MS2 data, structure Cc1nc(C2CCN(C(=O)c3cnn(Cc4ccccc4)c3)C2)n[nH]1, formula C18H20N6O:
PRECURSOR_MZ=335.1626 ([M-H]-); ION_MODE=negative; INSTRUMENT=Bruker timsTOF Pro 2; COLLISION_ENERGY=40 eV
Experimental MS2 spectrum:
Less abundant	108.0571,149.0838,335.1638
Abundant	122.0717,151.0985
